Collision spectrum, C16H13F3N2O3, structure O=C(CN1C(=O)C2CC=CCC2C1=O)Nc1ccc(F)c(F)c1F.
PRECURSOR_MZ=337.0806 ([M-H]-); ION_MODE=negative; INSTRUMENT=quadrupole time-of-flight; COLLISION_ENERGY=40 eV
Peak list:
154.0111 100 C7H2F2NO-
150.0562 85 C8H8NO2-
146.0222 24 C6H3F3N-
144.0276 19
156.0268 12 C7H4F2NO-
172.0010 9 C7HF3NO-
144.0454 8 C9H6NO-
96.0092 8 C4H2NO2-
143.0190 8
168.0267 7 C8H4F2NO-
183.0372 7 C8H5F2N2O-
146.0607 5 C9H8NO-
149.0486 5 C8H7NO2-
174.0554 5 C10H8NO2-
317.0751 4 C16H11F2N2O3-
170.0059 3
84.0086 2 C3H2NO2-
